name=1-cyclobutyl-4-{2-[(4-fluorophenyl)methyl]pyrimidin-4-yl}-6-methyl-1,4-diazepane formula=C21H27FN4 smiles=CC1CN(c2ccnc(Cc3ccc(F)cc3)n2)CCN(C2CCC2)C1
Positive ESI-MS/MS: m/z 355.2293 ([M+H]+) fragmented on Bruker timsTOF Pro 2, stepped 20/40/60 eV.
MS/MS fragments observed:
| m/z | rel. int. |
|---|---|
| 84.081 | 3 |
| 98.097 | 4 |
| 109.045 | 5 |
| 167.154 | 6 |
| 189.082 | 23 |
| 203.099 | 3 |
| 204.095 | 2 |
| 216.093 | 12 |
| 230.109 | 18 |
| 244.125 | 5 |
| 258.139 | 8 |
| 270.141 | 10 |
| 327.199 | 10 |
| 355.229 | 100 |
